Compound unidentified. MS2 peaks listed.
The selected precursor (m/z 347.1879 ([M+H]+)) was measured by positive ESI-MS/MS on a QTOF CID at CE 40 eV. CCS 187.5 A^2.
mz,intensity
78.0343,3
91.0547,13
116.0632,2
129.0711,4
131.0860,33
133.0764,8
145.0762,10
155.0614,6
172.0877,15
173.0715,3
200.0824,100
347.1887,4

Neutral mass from [M+H]+: 347.1879 - 1.0073 = 346.1806 Da.
Formula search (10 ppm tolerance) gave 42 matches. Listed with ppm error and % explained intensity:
C18H23FN4O2 +0.3 ppm, 100%
C21H22N4O +3.6 ppm, 100%
C14H19FN10 +8.1 ppm, 100%
Although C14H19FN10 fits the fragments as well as C21H22N4O does, the formula is C21H22N4O (+3.6 ppm, RDBE 13).
Consistent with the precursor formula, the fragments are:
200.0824 C11H10N3O+, loss of C10H13N
172.0877 C10H10N3+, loss of C11H13NO
155.0614 C10H7N2+, loss of C11H16N2O
131.0860 C10H11+, loss of C11H12N4O
91.0547 C7H7+, loss of C14H16N4O; benzyl/tropylium
Likely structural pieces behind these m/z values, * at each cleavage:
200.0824 *C(=O)c1cnn(-c2ccccn2)c1CC
172.0877 *c1cnn(-c2ccccn2)c1CC
131.0860 *CCC(C*)c1ccccc1
91.0547 *C(*)c1ccccc1
ID: CCc1c(C(=O)N2CCC(c3ccccc3)C2)cnn1-c1ccccn1  FORMULA: C21H22N4O
